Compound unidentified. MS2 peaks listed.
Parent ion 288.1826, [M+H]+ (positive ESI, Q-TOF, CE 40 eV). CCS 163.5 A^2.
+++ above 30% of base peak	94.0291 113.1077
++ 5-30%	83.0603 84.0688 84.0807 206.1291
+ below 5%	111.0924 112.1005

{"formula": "C15H21N5O", "groups": "amide, tertiary amine, piperazine, imidazole", "smiles": "CCN1CCN(C(=O)c2cc[nH]c2)CC1c1nccn1C"}
